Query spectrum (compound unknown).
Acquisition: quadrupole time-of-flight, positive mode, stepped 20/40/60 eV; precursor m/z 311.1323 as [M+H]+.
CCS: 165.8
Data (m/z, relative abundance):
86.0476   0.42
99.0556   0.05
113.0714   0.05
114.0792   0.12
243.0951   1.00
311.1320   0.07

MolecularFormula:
C14H16F2N4O2
Which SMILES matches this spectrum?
O=C(NCCOc1ccc(F)cc1F)NCCn1ccnc1
Name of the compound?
1-[2-(2,4-difluorophenoxy)ethyl]-3-[2-(1H-imidazol-1-yl)ethyl]urea
